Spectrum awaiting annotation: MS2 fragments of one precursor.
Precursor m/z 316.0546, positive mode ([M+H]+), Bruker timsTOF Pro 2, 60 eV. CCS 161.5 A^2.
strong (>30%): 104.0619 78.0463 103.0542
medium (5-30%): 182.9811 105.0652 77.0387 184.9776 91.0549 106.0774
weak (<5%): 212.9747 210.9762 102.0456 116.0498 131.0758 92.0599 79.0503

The [M+H]+ assignment implies a neutral mass of 316.0546 - 1.0073 = 315.0473 Da.
The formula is C13H18BrNO3 (+1.0 ppm, RDBE 5).
Candidate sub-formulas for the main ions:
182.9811 C8H8Br+, loss of C5H11NO3
106.0774 C8H10+, loss of C5H9BrNO3
104.0619 C8H8+, loss of C5H11BrNO3
103.0542 C8H7+, loss of C5H12BrNO3
77.0387 C6H5+, loss of C7H14BrNO3; phenyl
Q: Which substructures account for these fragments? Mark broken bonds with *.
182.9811 *c1cc(C)cc(C)c1Br
106.0774 *c1cc(C)cc(C)c1*
104.0619 *c1cc(C)cc(C)c1*
103.0542 *c1cc(C)cc(C)c1*
Final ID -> Cc1cc(C)c(Br)c(C(=O)NC(C)(CO)CO)c1 | C13H18BrNO3
